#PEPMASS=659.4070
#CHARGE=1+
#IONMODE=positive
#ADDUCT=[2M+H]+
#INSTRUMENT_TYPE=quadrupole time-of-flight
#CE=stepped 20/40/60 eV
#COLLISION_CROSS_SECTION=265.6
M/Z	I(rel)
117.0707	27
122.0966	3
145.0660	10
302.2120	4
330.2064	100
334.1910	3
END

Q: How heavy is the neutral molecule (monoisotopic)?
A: 329.1991
Q: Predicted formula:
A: C20H27NO3
Q: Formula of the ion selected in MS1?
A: C40H55N2O6+
Q: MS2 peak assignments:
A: 330.2064 C20H28NO3+; 145.0660 C10H9O+; 117.0707 C9H9+
Q: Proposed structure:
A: CCOC1CC(O)C12CCN(C(=O)C1(c3ccccc3)CC1)CC2
